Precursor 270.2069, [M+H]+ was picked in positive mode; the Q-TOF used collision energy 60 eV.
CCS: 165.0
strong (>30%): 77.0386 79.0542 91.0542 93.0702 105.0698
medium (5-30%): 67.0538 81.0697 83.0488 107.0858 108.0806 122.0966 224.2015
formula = C15H27NO3
smiles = CC(O)(CC)C(=O)N1CCC2(CCC(O)CC2)CC1
name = 2-hydroxy-1-{9-hydroxy-3-azaspiro[5.5]undecan-3-yl}-2-methylbutan-1-one
